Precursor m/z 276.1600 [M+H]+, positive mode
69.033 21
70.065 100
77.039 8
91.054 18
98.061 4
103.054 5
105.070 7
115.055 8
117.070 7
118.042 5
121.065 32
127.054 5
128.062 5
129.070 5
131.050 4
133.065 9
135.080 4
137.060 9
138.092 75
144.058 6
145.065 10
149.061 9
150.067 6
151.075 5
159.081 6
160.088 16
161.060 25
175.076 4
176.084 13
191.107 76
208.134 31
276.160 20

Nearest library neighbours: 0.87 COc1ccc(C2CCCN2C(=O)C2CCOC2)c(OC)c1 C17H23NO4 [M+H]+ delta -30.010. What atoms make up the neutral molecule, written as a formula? C16H21NO3. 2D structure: COc1ccc(OC)c(C2CCCN2C(=O)C2CC2)c1. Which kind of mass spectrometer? Bruker timsTOF Pro 2. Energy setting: stepped 20/40/60 eV. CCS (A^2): 162.1.
